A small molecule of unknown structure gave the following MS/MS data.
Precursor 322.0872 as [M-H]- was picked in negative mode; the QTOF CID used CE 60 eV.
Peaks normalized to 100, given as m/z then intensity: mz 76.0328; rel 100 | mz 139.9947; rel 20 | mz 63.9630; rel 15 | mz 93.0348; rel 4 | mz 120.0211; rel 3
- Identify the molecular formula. C14H17N3O4S
- Enter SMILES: CCn1nc(C)c(NS(=O)(=O)c2ccc(C(=O)O)cc2)c1C
